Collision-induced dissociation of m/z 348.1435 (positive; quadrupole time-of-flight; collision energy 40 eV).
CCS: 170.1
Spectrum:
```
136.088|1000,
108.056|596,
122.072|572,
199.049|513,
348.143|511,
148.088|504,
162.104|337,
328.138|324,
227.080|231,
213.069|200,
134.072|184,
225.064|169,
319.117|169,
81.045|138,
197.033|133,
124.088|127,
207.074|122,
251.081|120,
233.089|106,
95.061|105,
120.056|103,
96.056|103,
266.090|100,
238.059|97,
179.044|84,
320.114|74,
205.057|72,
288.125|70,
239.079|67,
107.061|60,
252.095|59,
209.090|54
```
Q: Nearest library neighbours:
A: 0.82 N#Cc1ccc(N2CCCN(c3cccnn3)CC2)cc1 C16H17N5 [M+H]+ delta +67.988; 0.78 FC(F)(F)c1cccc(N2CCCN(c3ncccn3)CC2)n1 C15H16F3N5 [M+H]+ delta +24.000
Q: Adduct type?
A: [M+H]+
Q: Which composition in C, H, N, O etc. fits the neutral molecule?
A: C17H16F3N5
Q: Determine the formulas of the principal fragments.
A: 328.138 C17H16F2N5+, 227.080 C11H10F3N2+, 199.049 C9H6F3N2+, 162.104 C9H12N3+, 148.088 C8H10N3+, 136.088 C7H10N3+, 122.072 C6H8N3+, 108.056 C5H6N3+
Q: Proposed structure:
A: N#Cc1ccc(N2CCCN(c3cccnn3)CC2)cc1C(F)(F)F
Q: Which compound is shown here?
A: 4-[4-(pyridazin-3-yl)-1,4-diazepan-1-yl]-2-(trifluoromethyl)benzonitrile
